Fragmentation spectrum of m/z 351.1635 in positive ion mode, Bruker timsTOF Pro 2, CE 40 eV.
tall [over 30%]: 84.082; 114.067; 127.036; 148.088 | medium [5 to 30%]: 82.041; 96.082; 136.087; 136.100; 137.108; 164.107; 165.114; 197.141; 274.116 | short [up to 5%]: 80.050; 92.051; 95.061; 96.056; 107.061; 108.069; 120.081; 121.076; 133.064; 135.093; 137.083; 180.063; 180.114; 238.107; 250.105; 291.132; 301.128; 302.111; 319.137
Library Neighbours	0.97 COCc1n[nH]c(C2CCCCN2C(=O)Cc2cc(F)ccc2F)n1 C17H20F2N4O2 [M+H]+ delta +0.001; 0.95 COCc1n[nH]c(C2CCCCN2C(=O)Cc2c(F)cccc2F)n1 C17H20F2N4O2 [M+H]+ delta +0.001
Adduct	[M+H]+
Neutral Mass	350.1554
Formula	C17H20F2N4O2
Groups	amide, methoxy, benzene ring, piperidine, aryl fluoride
Smiles	COCc1n[nH]c(C2CCCCN2C(=O)Cc2cccc(F)c2F)n1
